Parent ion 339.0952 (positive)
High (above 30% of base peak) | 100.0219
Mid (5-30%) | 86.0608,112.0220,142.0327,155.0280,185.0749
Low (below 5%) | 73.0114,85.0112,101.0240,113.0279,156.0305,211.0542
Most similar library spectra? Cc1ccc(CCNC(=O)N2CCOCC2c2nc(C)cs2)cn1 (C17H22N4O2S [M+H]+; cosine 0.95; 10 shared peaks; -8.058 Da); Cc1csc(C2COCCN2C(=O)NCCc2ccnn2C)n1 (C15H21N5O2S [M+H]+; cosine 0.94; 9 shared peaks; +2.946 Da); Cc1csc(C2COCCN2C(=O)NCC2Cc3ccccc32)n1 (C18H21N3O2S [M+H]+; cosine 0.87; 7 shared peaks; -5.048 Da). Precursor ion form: [M+H]+. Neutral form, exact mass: 338.0871. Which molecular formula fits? C14H18N4O2S2. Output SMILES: Cc1csc(C2COCCN2C(=O)NCCc2cscn2)n1. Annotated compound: 3-(4-methyl-1,3-thiazol-2-yl)-N-[2-(1,3-thiazol-4-yl)ethyl]morpholine-4-carboxamide. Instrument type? Bruker timsTOF Pro 2. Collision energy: 40 eV. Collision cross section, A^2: 174.4.
